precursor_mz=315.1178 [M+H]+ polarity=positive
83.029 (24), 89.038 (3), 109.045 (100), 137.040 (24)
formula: C14H19FN2O3S
precursor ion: C14H20FN2O3S+
diagnostic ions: 109.045 = fluorobenzyl
smiles: Cc1cc(C(=O)N2CCN(S(C)(=O)=O)C(C)C2)ccc1F
instrument: Bruker timsTOF Pro 2
collision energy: 60 eV
ccs: 166.1
